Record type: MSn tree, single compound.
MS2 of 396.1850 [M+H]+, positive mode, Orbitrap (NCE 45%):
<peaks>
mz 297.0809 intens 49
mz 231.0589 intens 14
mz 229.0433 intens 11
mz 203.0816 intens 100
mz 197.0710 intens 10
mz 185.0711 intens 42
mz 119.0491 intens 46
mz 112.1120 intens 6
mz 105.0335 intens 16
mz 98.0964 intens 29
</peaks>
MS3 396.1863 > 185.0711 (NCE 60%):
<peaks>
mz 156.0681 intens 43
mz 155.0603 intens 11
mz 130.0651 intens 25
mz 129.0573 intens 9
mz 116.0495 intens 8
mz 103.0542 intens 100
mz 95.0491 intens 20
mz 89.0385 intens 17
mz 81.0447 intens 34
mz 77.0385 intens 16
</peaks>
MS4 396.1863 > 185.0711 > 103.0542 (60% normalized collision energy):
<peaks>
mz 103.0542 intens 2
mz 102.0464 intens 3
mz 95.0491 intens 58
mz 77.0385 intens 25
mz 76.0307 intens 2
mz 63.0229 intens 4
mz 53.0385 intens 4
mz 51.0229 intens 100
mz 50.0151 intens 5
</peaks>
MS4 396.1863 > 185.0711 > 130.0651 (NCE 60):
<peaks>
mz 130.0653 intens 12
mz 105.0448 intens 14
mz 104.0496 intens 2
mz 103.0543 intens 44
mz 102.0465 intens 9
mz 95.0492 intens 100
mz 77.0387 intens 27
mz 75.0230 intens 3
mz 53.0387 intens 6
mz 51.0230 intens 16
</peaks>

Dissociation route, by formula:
C21H26N5OS+ -(C10H17N3S)-> C11H9N2O+ -(C3H2N2O)-> C8H7+
C21H26N5OS+ -(C10H17N3S)-> C11H9N2O+ -(C2HNO)-> C9H8N+
- Empirical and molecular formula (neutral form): C21H25N5OS
- Connectivity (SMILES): c1nccn1Cc1cccc(C(=O)Nc2nc(CN3CCCC(C)C3)cs2)c1
